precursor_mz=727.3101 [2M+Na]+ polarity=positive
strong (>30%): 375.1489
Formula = C18H22F2N2O3
Precursor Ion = C36H44F4N4NaO6+
Instrument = Bruker timsTOF Pro 2
Collision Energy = 20 eV
Ccs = 259.8
